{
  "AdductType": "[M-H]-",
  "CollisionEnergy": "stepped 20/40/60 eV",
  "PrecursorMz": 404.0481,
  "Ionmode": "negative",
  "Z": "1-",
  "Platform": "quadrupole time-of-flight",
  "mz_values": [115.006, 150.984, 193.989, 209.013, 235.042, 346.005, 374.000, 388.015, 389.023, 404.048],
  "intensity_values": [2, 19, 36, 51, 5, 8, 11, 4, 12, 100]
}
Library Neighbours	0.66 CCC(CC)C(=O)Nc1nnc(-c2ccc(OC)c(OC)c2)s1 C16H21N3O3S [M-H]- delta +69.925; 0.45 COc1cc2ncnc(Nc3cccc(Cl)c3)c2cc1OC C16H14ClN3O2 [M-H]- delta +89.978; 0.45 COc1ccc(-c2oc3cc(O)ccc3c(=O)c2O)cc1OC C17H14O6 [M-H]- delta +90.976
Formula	C18H16ClN3O4S
Neutral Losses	CH3 (a methyl radical) to 389.023
Groups	amide; methoxy; benzene ring; aryl chloride
Smiles	COc1ccc(C(=O)Nc2nc(-c3ccc(OC)c(OC)c3)ns2)cc1Cl
Name	3-chloro-N-[3-(3,4-dimethoxyphenyl)-1,2,4-thiadiazol-5-yl]-4-methoxybenzamide
